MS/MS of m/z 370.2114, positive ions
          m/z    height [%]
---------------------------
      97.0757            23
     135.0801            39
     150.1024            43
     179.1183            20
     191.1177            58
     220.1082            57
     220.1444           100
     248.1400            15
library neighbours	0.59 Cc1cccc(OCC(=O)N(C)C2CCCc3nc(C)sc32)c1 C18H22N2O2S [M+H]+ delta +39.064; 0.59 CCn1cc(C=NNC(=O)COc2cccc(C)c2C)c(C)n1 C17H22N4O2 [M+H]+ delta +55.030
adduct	[M+H]+
candidate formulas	C15H28N7O2P (-0.2 ppm), C16H28ClN7O (-0.7 ppm), C21H27N3O3 (-3.0 ppm), C14H32N3O6P (+3.4 ppm), C13H28FN5O6 (+4.8 ppm); 23 CHNOPSFCl formulas within 5 ppm
formula	C21H27N3O3
fragments	220.1444 C12H18N3O+; 220.1082 C11H14N3O2+; 191.1177 C11H15N2O+; 150.1024 C8H12N3+; 135.0801 C9H11O+
smiles	N1(C(=O)COc2cc(C)ccc2C)CCC2CCC21c1nnc(C(C)C)o1
instrument	Orbitrap ID-X
collision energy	NCE 30%
